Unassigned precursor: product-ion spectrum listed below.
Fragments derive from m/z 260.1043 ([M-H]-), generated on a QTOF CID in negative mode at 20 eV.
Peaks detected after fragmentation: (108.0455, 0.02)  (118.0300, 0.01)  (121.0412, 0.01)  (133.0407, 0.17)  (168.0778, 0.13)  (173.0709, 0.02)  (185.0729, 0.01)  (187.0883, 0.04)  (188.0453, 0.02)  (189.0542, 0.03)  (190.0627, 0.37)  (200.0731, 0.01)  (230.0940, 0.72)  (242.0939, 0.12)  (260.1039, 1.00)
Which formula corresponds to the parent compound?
C13H15N3O3
Elucidated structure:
c1ccc(O)cc1-c1noc(CNC2CCOC2)n1
